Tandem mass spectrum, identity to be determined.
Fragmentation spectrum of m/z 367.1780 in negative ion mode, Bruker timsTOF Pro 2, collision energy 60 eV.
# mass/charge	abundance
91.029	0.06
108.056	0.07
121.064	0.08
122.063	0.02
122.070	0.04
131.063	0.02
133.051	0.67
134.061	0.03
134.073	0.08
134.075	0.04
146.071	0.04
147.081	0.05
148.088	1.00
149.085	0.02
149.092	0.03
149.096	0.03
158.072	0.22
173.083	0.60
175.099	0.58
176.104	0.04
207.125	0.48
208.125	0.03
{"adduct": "[M-H]-", "formula": "C20H24N4O3", "groups": "amide; methoxy; benzene ring; pyrrolidine", "smiles": "C1(OC)CC(c2nc(C3CC3)n[nH]2)N(C(=O)C2OCCc3ccccc32)C1"}
